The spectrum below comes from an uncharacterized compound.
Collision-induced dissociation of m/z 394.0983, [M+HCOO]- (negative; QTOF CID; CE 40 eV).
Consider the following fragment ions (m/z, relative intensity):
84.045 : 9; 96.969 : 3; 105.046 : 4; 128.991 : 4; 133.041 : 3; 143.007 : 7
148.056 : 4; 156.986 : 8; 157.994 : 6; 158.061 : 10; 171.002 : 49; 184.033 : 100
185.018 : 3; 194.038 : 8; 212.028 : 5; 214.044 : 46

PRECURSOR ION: C18H18ClFN3O4-
FORMULA: C17H17ClFN3O2
GROUPS: urea; benzene ring; pyridine; morpholine; aryl fluoride; aryl chloride
SMILES: O=C(NCc1cccnc1)N1CCOC(c2ccc(F)c(Cl)c2)C1
